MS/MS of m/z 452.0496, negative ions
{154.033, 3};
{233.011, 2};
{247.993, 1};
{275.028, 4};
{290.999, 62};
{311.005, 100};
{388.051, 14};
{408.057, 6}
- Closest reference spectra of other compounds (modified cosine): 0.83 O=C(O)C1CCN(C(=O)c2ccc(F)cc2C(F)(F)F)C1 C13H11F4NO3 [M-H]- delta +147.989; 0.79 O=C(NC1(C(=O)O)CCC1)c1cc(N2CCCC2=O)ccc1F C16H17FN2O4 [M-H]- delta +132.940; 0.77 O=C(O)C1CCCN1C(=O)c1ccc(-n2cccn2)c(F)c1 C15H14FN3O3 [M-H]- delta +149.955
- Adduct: [M-H]-
- What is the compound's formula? C19H17ClFN3O5S
- Losses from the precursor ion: CO2 (carbon dioxide) to 408.057
- Class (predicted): Carboxylic acids and derivatives / Amino acids, peptides, and analogues
- Title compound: Flucloxacillin
- Candidate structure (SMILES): Cc1onc(-c2c(F)cccc2Cl)c1C(=O)NC1C(=O)N2C1SC(C)(C)C2C(=O)O
- MS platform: Orbitrap ID-X
- Collision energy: NCE 15%
